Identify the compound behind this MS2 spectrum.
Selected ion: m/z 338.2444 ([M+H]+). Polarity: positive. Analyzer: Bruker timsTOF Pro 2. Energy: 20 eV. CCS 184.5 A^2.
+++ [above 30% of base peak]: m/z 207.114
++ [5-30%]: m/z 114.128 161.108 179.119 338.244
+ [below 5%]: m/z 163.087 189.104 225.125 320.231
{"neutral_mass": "337.2365", "precursor_ion": "C18H32N3O3+", "fragments": "207.114 C11H15N2O2+, 179.119 C10H15N2O+, 161.108 C10H13N2+, 114.128 C7H16N+", "formula": "C18H31N3O3", "rdbe": "5", "groups": "amide, alcohol, pyrazole", "smiles": "CCC(NC(=O)c1cn(CC)nc1C1CCOCC1)C(O)C(C)C"}
